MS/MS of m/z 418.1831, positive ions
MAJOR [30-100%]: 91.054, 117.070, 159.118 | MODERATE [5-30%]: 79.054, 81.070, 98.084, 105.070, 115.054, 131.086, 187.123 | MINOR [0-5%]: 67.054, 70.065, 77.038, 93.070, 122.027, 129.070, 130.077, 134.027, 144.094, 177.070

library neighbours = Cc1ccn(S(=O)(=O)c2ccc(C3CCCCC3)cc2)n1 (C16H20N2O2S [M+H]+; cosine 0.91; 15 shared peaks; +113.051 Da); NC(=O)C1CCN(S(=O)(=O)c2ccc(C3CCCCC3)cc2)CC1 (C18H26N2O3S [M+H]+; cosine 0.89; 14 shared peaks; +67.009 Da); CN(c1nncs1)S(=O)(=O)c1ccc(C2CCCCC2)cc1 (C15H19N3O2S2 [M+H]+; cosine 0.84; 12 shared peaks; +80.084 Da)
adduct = [M+NH4]+
formula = C18H28N2O4S2
precursor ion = C18H32N3O4S2+
fragments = 159.118 C12H15+; 131.086 C10H11+; 117.070 C9H9+; 105.070 C8H9+; 98.084 C5H10N2+; 91.054 C7H7+; 81.070 C6H9+; 79.054 C6H7+
diagnostic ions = 91.054 = benzyl/tropylium
smiles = CS(=O)(=O)N1CCCN(S(=O)(=O)c2ccc(C3CCCCC3)cc2)CC1
instrument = Bruker timsTOF Pro 2
collision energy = 60 eV
ccs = 203.0
